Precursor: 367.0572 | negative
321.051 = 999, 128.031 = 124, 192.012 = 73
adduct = [M+HCOO]-
formula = C15H12F2N2O2S
neutral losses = CH2O2 (formic acid from the adduct) to 321.051
smiles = Fc1cc(F)cc(NC(=S)NCc2ccc3c(c2)OCO3)c1
name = N-(1,3-benzodioxol-5-ylmethyl)-N'-(3,5-difluorophenyl)thiourea
instrument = Orbitrap ID-X
collision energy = 15% (normalized)
